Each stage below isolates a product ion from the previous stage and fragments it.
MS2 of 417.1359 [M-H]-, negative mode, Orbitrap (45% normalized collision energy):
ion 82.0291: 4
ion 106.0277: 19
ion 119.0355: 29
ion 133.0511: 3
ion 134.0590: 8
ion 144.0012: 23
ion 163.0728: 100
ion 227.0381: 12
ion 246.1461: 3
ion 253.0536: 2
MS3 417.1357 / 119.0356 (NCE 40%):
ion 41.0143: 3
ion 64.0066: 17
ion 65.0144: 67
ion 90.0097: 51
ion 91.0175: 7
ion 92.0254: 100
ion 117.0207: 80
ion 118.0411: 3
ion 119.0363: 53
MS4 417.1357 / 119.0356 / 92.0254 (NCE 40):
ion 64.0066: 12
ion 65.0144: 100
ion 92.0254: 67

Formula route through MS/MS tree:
C18H19ClFN8O-, minus C13H16ClFN4O gives C5H3N4-, minus CHN gives C4H2N3-
- Determine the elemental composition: C18H20ClFN8O
- Connectivity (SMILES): CCn1nnc2c(N3CCN(CC(=O)Nc4ccc(F)c(Cl)c4)CC3)ncnc21
